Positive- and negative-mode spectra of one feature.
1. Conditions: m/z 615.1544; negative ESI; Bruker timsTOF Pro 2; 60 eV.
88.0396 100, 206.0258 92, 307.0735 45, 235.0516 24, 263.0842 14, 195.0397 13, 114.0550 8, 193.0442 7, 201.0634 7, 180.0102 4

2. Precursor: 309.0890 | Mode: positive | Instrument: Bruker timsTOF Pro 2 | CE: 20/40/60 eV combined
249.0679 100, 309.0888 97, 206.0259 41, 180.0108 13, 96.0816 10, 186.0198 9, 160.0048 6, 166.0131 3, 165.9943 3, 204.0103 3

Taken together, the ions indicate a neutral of 308.0808 from 615.1544 as [2M-H]-, 308.0817 from 309.0890 as [M+H]+.
formula	C12H15F3N2O2S
fragments	from the [2M-H]- precursor, 307.0735 C12H14F3N2O2S-, 206.0258 C8H7F3NS-, 195.0397 C9H8FN2S-, 114.0550 C5H8NO2-, 88.0396 C3H6NO2-
smiles	s1cc(C(F)(F)F)nc1C1CCCN(CCC(=O)O)C1
